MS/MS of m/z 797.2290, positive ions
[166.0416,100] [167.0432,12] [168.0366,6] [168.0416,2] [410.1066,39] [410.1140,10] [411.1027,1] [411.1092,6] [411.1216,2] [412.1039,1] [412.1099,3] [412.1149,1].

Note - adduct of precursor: [2M+Na]+
Neutral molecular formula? C18H21N5OS2
Assign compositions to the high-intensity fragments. 166.0416 C5H9N3NaS+
Output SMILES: s1c(NC(=O)N(C)Cc2nnc(C)s2)nc(C)c1Cc1cccc(C)c1
Which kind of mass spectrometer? Bruker timsTOF Pro 2
CE: 40 eV
Collision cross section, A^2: 263.7
